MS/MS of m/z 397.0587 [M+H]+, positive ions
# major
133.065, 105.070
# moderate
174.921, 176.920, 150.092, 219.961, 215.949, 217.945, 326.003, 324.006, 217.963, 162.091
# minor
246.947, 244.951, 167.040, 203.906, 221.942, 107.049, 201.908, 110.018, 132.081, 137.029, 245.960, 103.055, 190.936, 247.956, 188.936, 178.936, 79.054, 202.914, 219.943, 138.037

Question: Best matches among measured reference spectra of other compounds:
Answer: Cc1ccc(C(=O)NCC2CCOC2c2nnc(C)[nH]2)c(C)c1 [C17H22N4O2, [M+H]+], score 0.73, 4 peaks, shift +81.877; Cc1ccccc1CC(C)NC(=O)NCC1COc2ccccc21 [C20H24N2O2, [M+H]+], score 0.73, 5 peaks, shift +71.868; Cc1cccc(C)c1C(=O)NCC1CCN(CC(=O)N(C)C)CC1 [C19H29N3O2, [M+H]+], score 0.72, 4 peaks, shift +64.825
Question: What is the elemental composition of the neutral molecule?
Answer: C17H21BrN2O2S
Question: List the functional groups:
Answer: amide, tertiary amine, benzene ring, thiophene, aryl bromide
Question: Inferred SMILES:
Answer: Cc1ccc(OCCNC(=O)C(c2cc(Br)cs2)N(C)C)cc1
Question: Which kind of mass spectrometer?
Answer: Bruker timsTOF Pro 2
Question: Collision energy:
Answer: 40 eV
Question: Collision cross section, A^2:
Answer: 184.7
